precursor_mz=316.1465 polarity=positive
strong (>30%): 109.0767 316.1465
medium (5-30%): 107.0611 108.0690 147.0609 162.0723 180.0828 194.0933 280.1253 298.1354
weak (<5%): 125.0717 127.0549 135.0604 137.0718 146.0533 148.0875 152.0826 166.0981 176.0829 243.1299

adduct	[M+H]+
formula	C17H18FN3O2
neutral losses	H2O (water) to 298.1354, H4O2 (two waters) to 280.1253
smiles	Cc1cc(C(=O)N2CC(O)CC2c2ccc(F)cc2)nc(C)n1
instrument	Bruker timsTOF Pro 2
collision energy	stepped 20/40/60 eV
ccs	171.8
